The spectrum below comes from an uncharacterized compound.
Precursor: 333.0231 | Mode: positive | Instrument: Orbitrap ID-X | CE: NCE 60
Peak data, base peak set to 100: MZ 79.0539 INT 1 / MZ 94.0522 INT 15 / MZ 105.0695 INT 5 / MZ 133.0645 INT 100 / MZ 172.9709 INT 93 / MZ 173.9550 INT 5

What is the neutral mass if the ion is [M+H]+? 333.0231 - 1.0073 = 332.0158 Da.
The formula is C15H13BrN2O2 (-0.7 ppm, RDBE 10).
My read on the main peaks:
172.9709 C5H6BrN2+, loss of C10H8O2
133.0645 C9H9O+, loss of C6H5BrN2O
105.0695 C8H9+, loss of C7H5BrN2O2
94.0522 C5H6N2+, loss of C10H8BrO2
Solution: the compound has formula C15H13BrN2O2 and SMILES O=C(Cc1ccc2c(c1)CCO2)Nc1ccc(Br)cn1.
A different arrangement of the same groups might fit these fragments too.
